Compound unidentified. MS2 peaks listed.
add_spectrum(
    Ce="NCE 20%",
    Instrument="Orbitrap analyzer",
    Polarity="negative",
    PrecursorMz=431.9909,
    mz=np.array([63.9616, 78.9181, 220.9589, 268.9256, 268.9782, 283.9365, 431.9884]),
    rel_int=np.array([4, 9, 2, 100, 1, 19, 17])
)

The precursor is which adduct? [M-H]-
MolecularFormula: C19H16BrNO4S
Inferred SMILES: O=C(O)C(Cc1ccccc1)NS(=O)(=O)c1ccc(Br)c2ccccc12
